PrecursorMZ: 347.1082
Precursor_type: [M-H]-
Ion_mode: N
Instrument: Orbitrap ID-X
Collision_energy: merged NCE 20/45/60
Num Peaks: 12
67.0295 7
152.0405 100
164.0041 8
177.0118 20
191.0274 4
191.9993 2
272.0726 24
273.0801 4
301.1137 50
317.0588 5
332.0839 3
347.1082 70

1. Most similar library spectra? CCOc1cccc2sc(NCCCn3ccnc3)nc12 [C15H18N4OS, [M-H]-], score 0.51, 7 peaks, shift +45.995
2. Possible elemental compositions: C10H20N8O2S2 (+1.2 ppm), C25H16O2 (+1.3 ppm), C17H20N2O4S (+3.2 ppm); 46 CHNOPSFCl formulas within 5 ppm
3. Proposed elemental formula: C17H20N2O4S
4. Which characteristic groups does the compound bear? amide; methoxy; benzene ring; thiazole
5. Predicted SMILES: COc1cc(C(=O)Nc2nc3c(s2)CCCC3)cc(OC)c1OC
6. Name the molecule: 3,4,5-trimethoxy-N-(4,5,6,7-tetrahydro-1,3-benzothiazol-2-yl)benzamide
